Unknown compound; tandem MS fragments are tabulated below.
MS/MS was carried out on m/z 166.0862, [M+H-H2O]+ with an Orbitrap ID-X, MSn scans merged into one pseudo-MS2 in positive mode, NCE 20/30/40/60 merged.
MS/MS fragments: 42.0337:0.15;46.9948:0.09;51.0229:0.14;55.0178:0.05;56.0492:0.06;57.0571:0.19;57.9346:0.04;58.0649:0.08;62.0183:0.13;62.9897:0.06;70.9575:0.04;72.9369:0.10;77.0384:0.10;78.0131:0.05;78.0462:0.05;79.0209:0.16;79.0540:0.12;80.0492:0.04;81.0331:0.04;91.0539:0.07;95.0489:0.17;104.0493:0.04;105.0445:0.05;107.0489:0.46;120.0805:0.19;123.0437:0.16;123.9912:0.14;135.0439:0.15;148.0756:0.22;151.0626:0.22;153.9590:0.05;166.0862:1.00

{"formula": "C9H13NO3", "smiles": "OC(CNC)c1ccc(O)c(O)c1", "name": "DL-Adrenaline", "reported_from": "Vicia faba, Homo sapiens, among others"}
